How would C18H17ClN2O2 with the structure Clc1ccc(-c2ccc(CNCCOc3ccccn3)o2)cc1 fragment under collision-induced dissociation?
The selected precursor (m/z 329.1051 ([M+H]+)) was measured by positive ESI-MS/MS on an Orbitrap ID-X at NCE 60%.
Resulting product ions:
|mass|RelativeIntensity [%]|annotation|
|:---|:---|:---|
|127.0538|3|C10H7+|
|128.0616|47|C10H8+|
|138.9940|10||
|145.0643|12|C10H9O+|
|155.0599|12||
|163.0305|7|C10H8Cl+|
|191.0254|100|C11H8ClO+|
